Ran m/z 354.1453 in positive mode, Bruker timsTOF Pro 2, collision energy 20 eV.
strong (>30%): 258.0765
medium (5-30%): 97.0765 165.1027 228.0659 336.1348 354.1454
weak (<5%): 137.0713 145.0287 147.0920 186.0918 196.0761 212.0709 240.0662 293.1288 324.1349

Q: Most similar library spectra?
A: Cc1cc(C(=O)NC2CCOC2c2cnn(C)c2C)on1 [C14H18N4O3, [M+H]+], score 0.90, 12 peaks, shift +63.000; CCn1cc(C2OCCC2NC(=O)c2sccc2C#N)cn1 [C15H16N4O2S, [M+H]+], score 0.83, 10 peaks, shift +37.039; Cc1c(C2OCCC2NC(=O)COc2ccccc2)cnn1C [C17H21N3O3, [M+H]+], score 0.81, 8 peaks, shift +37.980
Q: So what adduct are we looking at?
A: [M+H]+
Q: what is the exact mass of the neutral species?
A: 353.1376
Q: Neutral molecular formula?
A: C19H19N3O4
Q: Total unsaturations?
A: 12
Q: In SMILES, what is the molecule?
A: Cc1c(C2OCCC2NC(=O)c2cc3ccccc3c(=O)o2)cnn1C
